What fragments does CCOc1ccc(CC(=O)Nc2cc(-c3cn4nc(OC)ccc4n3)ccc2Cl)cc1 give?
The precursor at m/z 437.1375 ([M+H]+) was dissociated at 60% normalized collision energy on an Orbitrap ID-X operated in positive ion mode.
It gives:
-----
401.1611, 40 (C23H21N4O3+)
373.1289, 147 (C21H17N4O3+)
372.1212, 69 (C21H16N4O3+)
279.0878, 231 (C15H11N4O2+)
275.0695, 631 (C13H12ClN4O+)
274.0617, 409
266.0799, 54
240.1005, 189
239.0926, 52 (C13H11N4O+)
218.0480, 64 (C11H9ClN3+)
135.0802, 208 (C9H11O+)
107.0488, 1000 (C7H7O+)
-----
